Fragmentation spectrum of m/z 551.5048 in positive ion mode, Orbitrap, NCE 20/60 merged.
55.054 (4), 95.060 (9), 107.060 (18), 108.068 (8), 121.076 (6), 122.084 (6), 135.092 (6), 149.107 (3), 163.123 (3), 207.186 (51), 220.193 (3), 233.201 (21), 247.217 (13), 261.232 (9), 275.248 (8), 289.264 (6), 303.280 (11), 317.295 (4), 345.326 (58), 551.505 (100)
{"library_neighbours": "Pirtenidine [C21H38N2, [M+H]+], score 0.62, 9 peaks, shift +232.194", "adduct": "[M+H]+", "formula": "C36H62N4", "precursor_ion": "C36H63N4+", "fragments": "345.326 C23H41N2+; 247.217 C16H27N2+; 233.201 C15H25N2+; 207.186 C13H23N2+; 107.060 C6H7N2+", "class": "Pyridines and derivatives / Hydropyridines", "smiles": "CCCCCCCCN=c1ccn(CCCCCCCCCCn2ccc(=NCCCCCCCC)cc2)cc1", "name": "Octenidine"}
